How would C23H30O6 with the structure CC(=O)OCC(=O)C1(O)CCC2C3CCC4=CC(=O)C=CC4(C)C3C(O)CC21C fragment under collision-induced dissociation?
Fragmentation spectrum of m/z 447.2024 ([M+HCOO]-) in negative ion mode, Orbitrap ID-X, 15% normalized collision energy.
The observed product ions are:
| m/z | rel. int. |
|---|---|
| 59.0133 | 100 |
| 44.9977 | 74 |
| 401.1959 | 69 |
| 447.2016 | 11 |
| 371.1853 | 8 |
| 329.1748 | 8 |
| 101.0239 | 4 |
| 341.1747 | 4 |
| 383.1854 | 3 |
| 347.1851 | 2 |
